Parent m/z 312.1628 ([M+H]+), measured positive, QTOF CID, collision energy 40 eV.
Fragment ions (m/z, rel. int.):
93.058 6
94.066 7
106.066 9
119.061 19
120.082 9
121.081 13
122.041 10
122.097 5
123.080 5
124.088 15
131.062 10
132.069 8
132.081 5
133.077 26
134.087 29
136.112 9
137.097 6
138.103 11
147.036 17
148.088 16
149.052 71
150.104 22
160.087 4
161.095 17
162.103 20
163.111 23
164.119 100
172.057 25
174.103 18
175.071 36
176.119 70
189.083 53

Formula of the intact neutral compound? C17H18FN5. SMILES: n1nc(C2CCCN2c2ccc(F)cc2C#N)ccc1N(C)C. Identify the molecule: 2-{2-[6-(dimethylamino)pyridazin-3-yl]pyrrolidin-1-yl}-5-fluorobenzonitrile.
